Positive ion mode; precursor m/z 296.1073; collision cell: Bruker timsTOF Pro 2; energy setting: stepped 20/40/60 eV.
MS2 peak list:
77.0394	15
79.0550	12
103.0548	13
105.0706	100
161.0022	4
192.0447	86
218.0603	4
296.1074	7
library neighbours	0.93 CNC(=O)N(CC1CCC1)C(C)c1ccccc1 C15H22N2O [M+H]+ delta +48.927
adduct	[M+H]+
candidate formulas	C13H17N3O3S (+3.3 ppm), C11H14FN7S (-5.1 ppm), C13H17F4NS (-6.0 ppm); 36 CHNOPSFCl formulas within 10 ppm
formula	C13H17N3O3S
smiles	Cc1onc(N)c1S(=O)(=O)N(C)C(C)c1ccccc1
